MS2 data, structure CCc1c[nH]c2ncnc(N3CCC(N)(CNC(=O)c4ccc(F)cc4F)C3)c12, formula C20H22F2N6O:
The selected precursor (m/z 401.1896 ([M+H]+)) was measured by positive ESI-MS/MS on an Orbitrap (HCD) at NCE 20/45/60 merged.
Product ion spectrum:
82.065 6% "C5H8N+"
119.060 2%
141.015 14% "C7H3F2O+"
146.071 8% "C8H8N3+"
163.098 6% "C8H11N4+"
175.098 8% "C9H11N4+"
197.083 2% "C11H9N4+"
199.098 2% "C11H11N4+"
211.099 3%
212.106 5%
215.130 3%
227.130 100% "C13H15N4+"
383.180 4% "C20H21F2N6+"
401.190 22% "C20H23F2N6O+"
